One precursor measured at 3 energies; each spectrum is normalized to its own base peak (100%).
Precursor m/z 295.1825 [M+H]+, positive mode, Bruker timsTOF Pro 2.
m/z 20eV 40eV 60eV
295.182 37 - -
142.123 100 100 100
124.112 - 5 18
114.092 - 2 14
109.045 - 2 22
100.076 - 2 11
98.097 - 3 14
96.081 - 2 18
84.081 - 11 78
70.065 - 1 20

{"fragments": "142.123 C8H16NO+; 124.112 C8H14N+; 114.092 C6H12NO+; 109.045 C7H6F+; 100.076 C5H10NO+; 98.097 C6H12N+; 96.081 C6H10N+; 84.081 C5H10N+", "formula": "C16H23FN2O2", "smiles": "CC1CN(C(C)C(=O)NCc2ccccc2F)CC(C)O1"}
